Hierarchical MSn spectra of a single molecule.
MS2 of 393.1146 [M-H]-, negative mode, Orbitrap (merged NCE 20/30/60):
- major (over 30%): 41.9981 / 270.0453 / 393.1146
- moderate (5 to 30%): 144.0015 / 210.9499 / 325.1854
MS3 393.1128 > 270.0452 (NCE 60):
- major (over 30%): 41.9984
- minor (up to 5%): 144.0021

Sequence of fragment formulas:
C18H19ClFN4O3- -(C7H9NO)-> C11H10ClFN3O2-
Question: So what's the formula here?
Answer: C18H20ClFN4O3
Question: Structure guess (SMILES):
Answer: C1CC1N1CC(NC(=O)NC2CCN(c3ccc(F)c(Cl)c3)C2=O)CC1=O
